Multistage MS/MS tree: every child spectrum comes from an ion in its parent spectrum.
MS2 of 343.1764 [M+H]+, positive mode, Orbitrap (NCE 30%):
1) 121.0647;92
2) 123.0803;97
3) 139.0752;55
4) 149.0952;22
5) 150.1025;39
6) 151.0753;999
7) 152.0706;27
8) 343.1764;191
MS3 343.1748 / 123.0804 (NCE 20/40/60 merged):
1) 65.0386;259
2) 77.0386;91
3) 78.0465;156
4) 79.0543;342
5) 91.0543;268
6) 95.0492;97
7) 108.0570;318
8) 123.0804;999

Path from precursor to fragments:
C18H23N4O3+, minus C10H12N4O2 gives C8H11O+
Q: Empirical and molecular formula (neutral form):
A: C18H22N4O3
Q: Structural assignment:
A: COc1ccc(OC)c(CNC(=O)c2ccnc(N3CCCC3)n2)c1
